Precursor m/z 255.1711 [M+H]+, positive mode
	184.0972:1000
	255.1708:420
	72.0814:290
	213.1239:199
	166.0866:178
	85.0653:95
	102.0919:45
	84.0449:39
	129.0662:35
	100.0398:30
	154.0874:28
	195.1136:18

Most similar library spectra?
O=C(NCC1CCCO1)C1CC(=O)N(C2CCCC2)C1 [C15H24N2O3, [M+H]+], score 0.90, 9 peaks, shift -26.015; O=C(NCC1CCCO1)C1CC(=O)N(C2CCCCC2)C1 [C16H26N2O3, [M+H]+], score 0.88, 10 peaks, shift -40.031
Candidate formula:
C13H22N2O3
Major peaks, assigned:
213.1239 C10H17N2O3+; 184.0972 C9H14NO3+; 166.0866 C9H12NO2+; 129.0662 C5H9N2O2+; 102.0919 C5H12NO+; 85.0653 C5H9O+; 84.0449 C4H6NO+; 72.0814 C4H10N+
What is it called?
5-oxo-N-[(oxolan-2-yl)methyl]-1-(propan-2-yl)pyrrolidine-3-carboxamide
Assigned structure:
CC(C)N1CC(C(=O)NCC2CCCO2)CC1=O
Which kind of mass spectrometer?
Bruker timsTOF Pro 2
Collision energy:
20 eV
CCS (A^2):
163.9
